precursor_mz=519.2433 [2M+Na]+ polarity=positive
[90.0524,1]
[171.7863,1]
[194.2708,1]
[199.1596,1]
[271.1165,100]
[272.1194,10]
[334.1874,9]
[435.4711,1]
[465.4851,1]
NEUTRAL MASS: 248.1273
FORMULA: C12H16N4O2
SMILES: Cc1coc(C)c1C(=O)NCc1nnc(C)n1C
INSTRUMENT: Bruker timsTOF Pro 2
COLLISION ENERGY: 40 eV
CCS: 223.4
